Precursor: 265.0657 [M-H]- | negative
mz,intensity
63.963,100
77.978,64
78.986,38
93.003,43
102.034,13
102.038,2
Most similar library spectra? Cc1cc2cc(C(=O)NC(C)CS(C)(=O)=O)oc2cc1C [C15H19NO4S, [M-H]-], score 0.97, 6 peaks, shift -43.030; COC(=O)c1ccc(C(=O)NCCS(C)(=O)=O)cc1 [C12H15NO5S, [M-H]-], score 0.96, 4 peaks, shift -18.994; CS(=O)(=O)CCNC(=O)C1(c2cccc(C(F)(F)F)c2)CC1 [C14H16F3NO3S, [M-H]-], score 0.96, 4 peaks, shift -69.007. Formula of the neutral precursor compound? C12H14N2O3S. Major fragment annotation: 102.034 C7H4N-, 93.003 C2H5O2S-, 78.986 CH3O2S-, 77.978 CH2O2S-, 63.963 O2S-. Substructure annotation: amide; sulfone; nitrile; benzene ring. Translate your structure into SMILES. CC(CS(C)(=O)=O)NC(=O)c1ccc(C#N)cc1. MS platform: Bruker timsTOF Pro 2. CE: 60 eV. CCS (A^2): 159.2.
